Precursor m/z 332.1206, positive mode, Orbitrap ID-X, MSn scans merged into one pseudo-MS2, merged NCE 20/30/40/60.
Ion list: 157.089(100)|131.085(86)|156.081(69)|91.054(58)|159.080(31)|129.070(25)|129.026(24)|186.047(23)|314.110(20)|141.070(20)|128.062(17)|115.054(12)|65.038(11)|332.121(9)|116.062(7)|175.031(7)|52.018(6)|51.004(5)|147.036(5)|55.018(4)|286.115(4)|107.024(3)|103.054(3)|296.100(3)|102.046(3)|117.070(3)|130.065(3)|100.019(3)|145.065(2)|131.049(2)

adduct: [M+H]+
formula: C17H15F2N3O2
smiles: O=C(c1cc(C(F)F)ncn1)N1CCC2(C1)OCc1ccccc12
